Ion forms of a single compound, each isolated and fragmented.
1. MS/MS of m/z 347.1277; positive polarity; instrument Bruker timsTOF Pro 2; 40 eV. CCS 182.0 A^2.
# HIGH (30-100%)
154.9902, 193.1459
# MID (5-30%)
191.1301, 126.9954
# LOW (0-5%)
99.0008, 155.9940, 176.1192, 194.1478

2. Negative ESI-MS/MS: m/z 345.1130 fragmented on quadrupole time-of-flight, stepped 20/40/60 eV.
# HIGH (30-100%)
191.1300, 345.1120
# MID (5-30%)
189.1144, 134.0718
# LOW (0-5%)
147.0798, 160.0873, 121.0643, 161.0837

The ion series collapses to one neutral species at 346.1204 from 347.1277 as [M+H]+; 346.1203 from 345.1130 as [M-H]-.
{"formula": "C17H19ClN4O2", "fragments": "from the [M+H]+ precursor, 193.1459 C10H17N4+, 154.9902 C7H4ClO2+, 126.9954 C6H4ClO+, 99.0008 C5H4Cl+", "smiles": "O=C(c1ccc(O)c(Cl)c1)N1CCC(c2n[nH]c(C3CC3)n2)CC1", "name": "2-chloro-4-[4-(5-cyclopropyl-1H-1,2,4-triazol-3-yl)piperidine-1-carbonyl]phenol"}
